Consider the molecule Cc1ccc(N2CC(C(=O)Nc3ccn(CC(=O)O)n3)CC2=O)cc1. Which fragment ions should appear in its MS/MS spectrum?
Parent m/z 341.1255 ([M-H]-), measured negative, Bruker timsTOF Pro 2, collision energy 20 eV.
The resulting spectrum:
98.025 (99, C4H4NO2-), 178.062 (38, C8H8N3O2-), 200.071 (6, C12H10NO2-), 217.098 (100, C12H13N2O2-), 297.137 (12, C16H17N4O2-), 341.127 (41, C17H17N4O4-)
Collision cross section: 183.5
